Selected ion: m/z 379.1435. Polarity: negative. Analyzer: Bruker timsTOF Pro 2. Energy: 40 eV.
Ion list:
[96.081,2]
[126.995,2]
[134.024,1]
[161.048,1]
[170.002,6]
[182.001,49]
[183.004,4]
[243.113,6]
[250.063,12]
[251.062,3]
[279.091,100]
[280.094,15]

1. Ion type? [M-H]-
2. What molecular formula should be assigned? C19H25ClN2O4
3. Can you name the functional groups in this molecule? amide; phenol; carbamate; benzene ring; piperidine; aryl chloride
4. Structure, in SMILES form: c1cc(C(=O)N2CCC23CCN(C(=O)OC(C)(C)C)CC3)cc(Cl)c1O
5. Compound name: tert-butyl 1-(3-chloro-4-hydroxybenzoyl)-1,7-diazaspiro[3.5]nonane-7-carboxylate
